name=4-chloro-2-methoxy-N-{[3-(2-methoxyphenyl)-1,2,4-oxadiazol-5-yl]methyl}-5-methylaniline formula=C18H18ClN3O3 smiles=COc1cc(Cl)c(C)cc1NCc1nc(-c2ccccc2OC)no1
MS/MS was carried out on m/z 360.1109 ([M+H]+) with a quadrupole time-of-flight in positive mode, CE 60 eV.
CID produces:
<peaks>
	Mz = 77.0389 | ab = 0.063
	Mz = 91.0551 | ab = 0.045
	Mz = 94.0653 | ab = 0.022
	Mz = 103.0549 | ab = 0.028
	Mz = 106.0658 | ab = 0.108
	Mz = 107.0500 | ab = 0.066
	Mz = 120.0448 | ab = 0.030
	Mz = 120.0814 | ab = 0.049
	Mz = 121.0891 | ab = 0.068
	Mz = 125.0159 | ab = 0.036
	Mz = 130.0659 | ab = 0.032
	Mz = 131.0730 | ab = 0.046
	Mz = 134.0521 | ab = 0.067
	Mz = 141.0105 | ab = 0.037
	Mz = 141.0346 | ab = 0.073
	Mz = 157.0282 | ab = 0.022
	Mz = 168.0219 | ab = 1.000
	Mz = 184.0526 | ab = 0.029
</peaks>
Collision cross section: 179.8
